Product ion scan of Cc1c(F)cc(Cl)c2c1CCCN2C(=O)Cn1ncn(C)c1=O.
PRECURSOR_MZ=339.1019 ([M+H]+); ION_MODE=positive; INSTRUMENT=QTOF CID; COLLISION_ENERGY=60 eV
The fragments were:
{"moz": [112.0515,148.0574,149.0646,162.0719,172.0335,176.0877,177.0952],
 "rel": [100.0,5.0,10.0,13.4,22.1,15.3,11.9],
 "label": ["","C9H7FN+","C9H8FN+","C10H9FN+","C8H8ClFN+","C11H11FN+","C11H12FN+"]}
Ion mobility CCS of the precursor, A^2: 172.2
